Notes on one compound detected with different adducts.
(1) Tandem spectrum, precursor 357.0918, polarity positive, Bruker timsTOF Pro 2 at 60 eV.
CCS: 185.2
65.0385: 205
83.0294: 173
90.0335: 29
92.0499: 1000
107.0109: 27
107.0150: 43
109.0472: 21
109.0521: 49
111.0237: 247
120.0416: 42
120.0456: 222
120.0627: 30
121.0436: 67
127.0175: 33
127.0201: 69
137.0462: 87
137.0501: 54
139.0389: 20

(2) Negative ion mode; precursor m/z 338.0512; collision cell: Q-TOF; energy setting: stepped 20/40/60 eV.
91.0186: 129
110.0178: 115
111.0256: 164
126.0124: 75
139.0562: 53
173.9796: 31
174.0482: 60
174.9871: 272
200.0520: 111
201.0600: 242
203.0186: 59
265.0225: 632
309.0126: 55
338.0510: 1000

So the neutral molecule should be 339.0580 from 357.0918 as [M+NH4]+; 339.0585 from 338.0512 as [M-H]-.
- Empirical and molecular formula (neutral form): C15H14FNO5S
- Peak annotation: from the [M+NH4]+ precursor, 111.0237 C6H4FO+; 109.0521 C6H7NO+; 92.0499 C6H6N+; 83.0294 C5H4F+
- Canonical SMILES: CCOc1cc(S(=O)(=O)Nc2cccc(C(=O)O)c2)ccc1F
- What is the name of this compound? 3-(3-ethoxy-4-fluorobenzenesulfonamido)benzoic acid
